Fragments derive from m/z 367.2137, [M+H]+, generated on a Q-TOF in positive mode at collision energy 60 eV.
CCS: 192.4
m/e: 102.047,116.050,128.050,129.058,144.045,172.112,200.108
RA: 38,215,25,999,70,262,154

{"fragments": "172.112 C12H14N+, 129.058 C9H7N+, 116.050 C8H6N+", "formula": "C21H26N4O2", "rdbe": "11", "smiles": "Cc1nc(C2CCCCN2C(=O)c2cccc3c2ccn3CC(C)C)no1"}
